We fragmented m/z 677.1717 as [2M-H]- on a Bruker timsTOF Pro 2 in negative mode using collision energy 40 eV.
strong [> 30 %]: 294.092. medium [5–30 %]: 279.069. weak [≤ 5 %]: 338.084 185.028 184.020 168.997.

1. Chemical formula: C14H17N3O5S
2. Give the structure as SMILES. c1nn(CC)cc1NS(=O)(=O)c1ccc(OC)c(CC(=O)O)c1
